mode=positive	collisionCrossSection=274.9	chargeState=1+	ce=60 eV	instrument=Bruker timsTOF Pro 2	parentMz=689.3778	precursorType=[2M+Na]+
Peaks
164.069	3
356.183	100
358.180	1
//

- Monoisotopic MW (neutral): 333.1940
- Composition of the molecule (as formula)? C19H27NO4
- Fragment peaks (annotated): 356.183 C19H27NNaO4+; 164.069 C7H11NNaO2+
- Any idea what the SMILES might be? c1(OCC(=O)N2CCC(C(=O)OC)CC2)ccc(C(C)C)c(C)c1
